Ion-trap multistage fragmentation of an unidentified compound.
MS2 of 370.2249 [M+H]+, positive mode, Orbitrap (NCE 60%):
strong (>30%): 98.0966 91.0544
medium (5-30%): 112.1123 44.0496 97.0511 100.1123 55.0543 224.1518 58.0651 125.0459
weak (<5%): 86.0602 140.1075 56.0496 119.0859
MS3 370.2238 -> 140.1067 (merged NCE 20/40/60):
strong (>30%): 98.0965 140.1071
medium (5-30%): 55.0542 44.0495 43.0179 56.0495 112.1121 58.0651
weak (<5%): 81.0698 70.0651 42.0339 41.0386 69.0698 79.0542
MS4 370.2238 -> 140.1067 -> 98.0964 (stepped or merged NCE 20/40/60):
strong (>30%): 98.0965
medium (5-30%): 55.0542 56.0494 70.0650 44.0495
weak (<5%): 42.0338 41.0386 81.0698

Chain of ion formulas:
C20H28N5O2+ -(C12H14N4O)-> C8H14NO+ -(C2H2O)-> C6H12N+
Q: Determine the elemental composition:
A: C20H27N5O2
Q: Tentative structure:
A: CCC(C(=O)Nc1ncn(CC(=O)N2CCCCCC2)n1)c1ccccc1
